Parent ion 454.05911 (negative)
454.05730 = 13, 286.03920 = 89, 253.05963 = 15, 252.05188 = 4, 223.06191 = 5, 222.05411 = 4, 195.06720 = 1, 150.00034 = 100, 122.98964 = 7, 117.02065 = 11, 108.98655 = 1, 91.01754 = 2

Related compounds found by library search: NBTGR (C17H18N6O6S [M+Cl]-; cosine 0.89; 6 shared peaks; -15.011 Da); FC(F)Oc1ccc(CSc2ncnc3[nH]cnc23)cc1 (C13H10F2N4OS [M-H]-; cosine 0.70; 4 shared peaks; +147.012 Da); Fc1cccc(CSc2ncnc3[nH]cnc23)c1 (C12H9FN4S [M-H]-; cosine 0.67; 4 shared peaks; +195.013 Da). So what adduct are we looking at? [M+Cl]-. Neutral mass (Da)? 419.0900. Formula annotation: C17H17N5O6S. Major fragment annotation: 150.00034 C5H2N4S-; 117.02065 C5HN4-. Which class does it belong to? Nucleosides, nucleotides, and analogues > Purine nucleosides. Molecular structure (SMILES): O=[N+]([O-])c1ccc(CSc2ncnc3c2ncn3C2OC(CO)C(O)C2O)cc1. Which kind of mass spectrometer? Orbitrap ID-X, MSn scans merged into one pseudo-MS2. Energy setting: NCE 15/20/40/60 merged.
